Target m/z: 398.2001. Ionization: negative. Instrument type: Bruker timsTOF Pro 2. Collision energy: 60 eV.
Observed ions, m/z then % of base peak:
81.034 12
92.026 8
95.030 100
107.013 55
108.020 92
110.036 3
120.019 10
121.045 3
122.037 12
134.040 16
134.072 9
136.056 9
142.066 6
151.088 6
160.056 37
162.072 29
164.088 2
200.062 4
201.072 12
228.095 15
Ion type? [M-H]-. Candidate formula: C21H26FN5O2. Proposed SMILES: O=C(Cn1cc(NC(=O)N2CCCC2c2ccc(F)cc2)cn1)NC1CCCC1.
